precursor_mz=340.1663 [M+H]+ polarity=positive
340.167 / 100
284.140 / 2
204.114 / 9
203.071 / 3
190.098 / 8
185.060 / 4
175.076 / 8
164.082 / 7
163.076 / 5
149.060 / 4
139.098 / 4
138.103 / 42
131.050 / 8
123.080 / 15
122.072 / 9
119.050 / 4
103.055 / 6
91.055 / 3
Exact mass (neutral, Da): 339.1583. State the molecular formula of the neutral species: C19H21N3O3. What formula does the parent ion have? C19H22N3O3+. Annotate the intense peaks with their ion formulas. 204.114 C11H14N3O+, 175.076 C11H11O2+, 138.103 C7H12N3+, 123.080 C8H11O+, 122.072 C6H8N3+. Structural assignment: CC(C)c1ncc(NC(=O)C2CC2c2ccc3c(c2)OCCO3)cn1. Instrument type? Bruker timsTOF Pro 2. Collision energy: 20/40/60 eV combined. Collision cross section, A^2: 195.9.
